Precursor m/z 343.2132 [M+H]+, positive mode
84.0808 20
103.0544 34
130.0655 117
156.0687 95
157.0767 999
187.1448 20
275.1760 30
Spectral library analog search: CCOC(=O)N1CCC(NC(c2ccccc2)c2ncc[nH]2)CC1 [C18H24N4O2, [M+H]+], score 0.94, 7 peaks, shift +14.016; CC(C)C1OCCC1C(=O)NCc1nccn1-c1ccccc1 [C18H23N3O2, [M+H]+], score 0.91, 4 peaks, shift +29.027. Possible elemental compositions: C19H26N4O2 (+1.0 ppm), C14H27ClN8 (+3.5 ppm), C15H32ClFN2O3 (-7.7 ppm), C19H31FO2S (+8.9 ppm), C11H27FN6O5 (+9.4 ppm); 33 CHNOPSFCl formulas within 10 ppm. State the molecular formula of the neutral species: C19H26N4O2. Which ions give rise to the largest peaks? 275.1760 C16H23N2O2+; 157.0767 C10H9N2+; 156.0687 C10H8N2+; 130.0655 C9H8N+; 103.0544 C8H7+. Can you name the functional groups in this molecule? secondary amine; carbamate; benzene ring; piperidine; imidazole. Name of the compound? propan-2-yl 4-{[(1H-imidazol-2-yl)(phenyl)methyl]amino}piperidine-1-carboxylate. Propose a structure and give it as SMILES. CC(C)OC(=O)N1CCC(NC(c2ccccc2)c2ncc[nH]2)CC1. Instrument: Bruker timsTOF Pro 2. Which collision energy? stepped 20/40/60 eV. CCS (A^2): 182.2.
